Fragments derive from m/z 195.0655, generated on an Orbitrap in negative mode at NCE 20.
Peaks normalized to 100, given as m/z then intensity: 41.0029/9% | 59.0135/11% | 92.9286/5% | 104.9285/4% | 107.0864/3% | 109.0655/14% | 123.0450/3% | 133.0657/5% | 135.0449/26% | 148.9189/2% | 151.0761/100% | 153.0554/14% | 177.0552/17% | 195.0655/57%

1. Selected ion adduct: [M-H]-
2. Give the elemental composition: C10H12O4
3. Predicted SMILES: C(CCc1ccc(=O)oc1C)C(=O)O
